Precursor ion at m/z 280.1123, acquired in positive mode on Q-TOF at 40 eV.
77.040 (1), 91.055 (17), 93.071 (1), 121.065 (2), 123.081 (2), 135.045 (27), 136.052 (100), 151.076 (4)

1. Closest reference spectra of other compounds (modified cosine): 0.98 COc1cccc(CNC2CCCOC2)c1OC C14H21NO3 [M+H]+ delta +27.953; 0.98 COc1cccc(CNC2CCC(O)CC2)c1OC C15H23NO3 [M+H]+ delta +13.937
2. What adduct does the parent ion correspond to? [M+H]+
3. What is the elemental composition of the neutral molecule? C13H17N3O2S
4. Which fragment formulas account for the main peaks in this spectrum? 151.076 C9H11O2+; 135.045 C8H7O2+; 91.055 C7H7+
5. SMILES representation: CCc1nnc(NCc2cccc(OC)c2OC)s1
